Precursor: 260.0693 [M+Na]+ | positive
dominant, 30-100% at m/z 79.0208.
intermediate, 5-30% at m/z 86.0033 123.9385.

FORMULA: C12H12FNO3
SMILES: c1(C)ccc(F)c(C(=O)NC2(C(=O)O)CC2)c1
INSTRUMENT: Orbitrap ID-X
COLLISION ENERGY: 60% (normalized)
